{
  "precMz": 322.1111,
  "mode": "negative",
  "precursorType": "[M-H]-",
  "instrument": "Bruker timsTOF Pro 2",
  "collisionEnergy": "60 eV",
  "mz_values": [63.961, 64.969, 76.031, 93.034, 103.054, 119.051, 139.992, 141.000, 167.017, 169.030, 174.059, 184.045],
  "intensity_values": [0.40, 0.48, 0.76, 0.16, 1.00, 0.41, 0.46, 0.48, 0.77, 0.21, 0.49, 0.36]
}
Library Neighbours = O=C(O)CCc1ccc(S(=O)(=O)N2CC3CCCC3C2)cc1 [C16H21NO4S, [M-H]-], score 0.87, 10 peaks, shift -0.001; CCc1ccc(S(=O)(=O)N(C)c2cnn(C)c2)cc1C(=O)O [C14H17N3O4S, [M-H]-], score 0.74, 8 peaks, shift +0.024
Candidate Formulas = C17H22FNS2 (+1.9 ppm), C16H21NO4S (-2.3 ppm), C9H18FN7O3S (+2.4 ppm), C17H17N5S (-6.5 ppm), C17H19F2NOS (+8.8 ppm); 42 CHNOPSFCl formulas within 10 ppm
Formula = C16H21NO4S
Smiles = CC1=C(C)CN(S(=O)(=O)c2ccc(CCC(=O)O)cc2)CC1
